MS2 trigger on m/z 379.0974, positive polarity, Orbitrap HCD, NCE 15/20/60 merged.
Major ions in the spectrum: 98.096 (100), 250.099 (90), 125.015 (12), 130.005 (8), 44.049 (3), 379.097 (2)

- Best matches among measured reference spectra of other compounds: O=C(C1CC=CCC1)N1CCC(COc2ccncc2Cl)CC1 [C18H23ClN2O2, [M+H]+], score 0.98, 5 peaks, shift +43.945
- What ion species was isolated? [M+H]+
- Determine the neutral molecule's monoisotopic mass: 378.0902
- Formulas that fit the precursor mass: C16H8F2N10 (-0.1 ppm), C19H20Cl2N2O2 (-0.2 ppm), C13H25F2O4PS2 (+0.3 ppm), C14H22N2O6S2 (-4.8 ppm); 77 CHNOPSFCl formulas within 5 ppm
- Which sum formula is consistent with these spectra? C19H20Cl2N2O2
- Which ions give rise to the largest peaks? 250.099 C14H17ClNO+, 125.015 C7H6Cl+, 98.096 C6H12N+
- Any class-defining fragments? 125.015 = chlorobenzyl
- Double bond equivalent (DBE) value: 10
- Functional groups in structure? amide, benzene ring, pyridine, piperidine, aryl chloride
- Annotated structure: O=C(Cc1ccccc1Cl)N1CCC(COc2ccncc2Cl)CC1
